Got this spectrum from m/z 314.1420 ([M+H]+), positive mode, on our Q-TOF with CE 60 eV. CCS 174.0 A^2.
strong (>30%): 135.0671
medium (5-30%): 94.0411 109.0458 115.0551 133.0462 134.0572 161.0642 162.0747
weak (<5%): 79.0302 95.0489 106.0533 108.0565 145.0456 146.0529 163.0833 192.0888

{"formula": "C16H16FN5O", "smiles": "Cc1nnc2ccc(N3CC(O)CC3c3cccc(F)c3)nn12"}
